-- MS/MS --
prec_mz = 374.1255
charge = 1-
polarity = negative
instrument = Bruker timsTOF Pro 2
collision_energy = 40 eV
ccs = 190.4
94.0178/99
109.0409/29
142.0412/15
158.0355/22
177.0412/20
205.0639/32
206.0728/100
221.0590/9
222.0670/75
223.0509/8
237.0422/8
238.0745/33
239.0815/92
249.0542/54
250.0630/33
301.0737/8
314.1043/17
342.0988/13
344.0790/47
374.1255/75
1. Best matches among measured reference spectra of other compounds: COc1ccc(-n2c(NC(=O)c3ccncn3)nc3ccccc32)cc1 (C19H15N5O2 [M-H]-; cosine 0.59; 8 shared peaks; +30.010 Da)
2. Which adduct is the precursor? [M-H]-
3. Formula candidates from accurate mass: C20H17N5O3 (-1.0 ppm), C9H19F6N5O4 (-3.6 ppm), C14H25Cl2F2N3O2 (+9.6 ppm); 96 CHNOPSFCl formulas within 10 ppm
4. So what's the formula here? C20H17N5O3
5. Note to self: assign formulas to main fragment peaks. 344.0790 C18H10N5O3-; 314.1043 C18H12N5O-; 250.0630 C14H8N3O2-; 238.0745 C12H8N5O-; 222.0670 C13H8N3O-; 206.0728 C13H8N3-; 158.0355 C8H4N3O-; 109.0409 C5H5N2O-
6. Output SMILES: COc1cc(C(=O)Nc2nc3ccccc3n2-c2ccccc2OC)ncn1
